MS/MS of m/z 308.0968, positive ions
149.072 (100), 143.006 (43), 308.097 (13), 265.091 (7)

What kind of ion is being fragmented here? [M+H]+
Uncharged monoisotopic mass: 307.0888
Possible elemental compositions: C8H14F5N5S (+1.7 ppm), C15H15ClFN3O (+2.5 ppm), C13H19F2NOS2 (+6.2 ppm); 47 CHNOPSFCl formulas within 10 ppm
Molecular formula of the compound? C15H15ClFN3O
Interpreted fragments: 149.072 C8H9N2O+; 143.006 C7H5ClF+
What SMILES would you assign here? Cn1nc(C(=O)NCc2ccc(F)c(Cl)c2)cc1C1CC1
Instrument: Bruker timsTOF Pro 2
CE: 20 eV
Collision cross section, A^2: 175.9
